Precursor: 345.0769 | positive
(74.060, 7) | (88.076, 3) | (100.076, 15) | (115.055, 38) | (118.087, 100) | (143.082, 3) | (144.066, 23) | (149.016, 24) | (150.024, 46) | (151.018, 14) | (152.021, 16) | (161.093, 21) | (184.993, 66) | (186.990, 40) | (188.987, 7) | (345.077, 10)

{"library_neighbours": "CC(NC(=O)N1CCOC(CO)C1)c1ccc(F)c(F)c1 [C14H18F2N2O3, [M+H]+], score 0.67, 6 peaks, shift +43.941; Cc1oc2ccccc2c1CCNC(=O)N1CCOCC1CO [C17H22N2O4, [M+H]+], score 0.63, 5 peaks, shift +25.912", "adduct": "[M+H]+", "neutral_mass": "344.0694", "formula": "C15H18Cl2N2O3", "fragments": "184.993 C9H7Cl2+, 161.093 C6H13N2O3+, 150.024 C9H7Cl+, 149.016 C9H6Cl+, 144.066 C6H10NO3+, 118.087 C5H12NO2+, 115.055 C9H7+, 100.076 C5H10NO+", "diagnostic_ions": "100.076 = methylene-morpholinium", "smiles": "O=C(NC1CCc2c1ccc(Cl)c2Cl)N1CCOC(CO)C1", "name": "N-(4,5-dichloro-2,3-dihydro-1H-inden-1-yl)-2-(hydroxymethyl)morpholine-4-carboxamide", "instrument": "Bruker timsTOF Pro 2", "collision_energy": "stepped 20/40/60 eV", "ccs": "179.8"}
